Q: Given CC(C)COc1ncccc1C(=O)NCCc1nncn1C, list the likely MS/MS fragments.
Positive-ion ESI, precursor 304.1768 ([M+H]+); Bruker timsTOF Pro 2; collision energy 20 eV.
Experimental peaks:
strong (>30%): 110.0717 [C5H8N3+] 248.1146 [C11H14N5O2+] 304.1771 [C15H22N5O2+]
medium (5-30%): 122.0240 [C6H4NO2+] 127.0982 [C5H11N4+] 178.0869 [C10H12NO2+]
weak (<5%): 165.1029 [C9H13N2O+] 166.1341
Ion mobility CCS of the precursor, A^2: 175.5
